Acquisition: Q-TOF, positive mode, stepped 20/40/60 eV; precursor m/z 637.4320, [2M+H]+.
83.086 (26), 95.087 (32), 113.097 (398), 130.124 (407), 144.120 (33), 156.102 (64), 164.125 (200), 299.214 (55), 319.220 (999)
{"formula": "C16H28F2N2O2", "fragments": "319.220 C16H29F2N2O2+, 164.125 C8H16F2N+, 156.102 C8H14NO2+, 130.124 C7H16NO+, 113.097 C7H13O+", "smiles": "CC1COCCC1CNC(=O)NC(C)C1CCC(F)(F)CC1"}
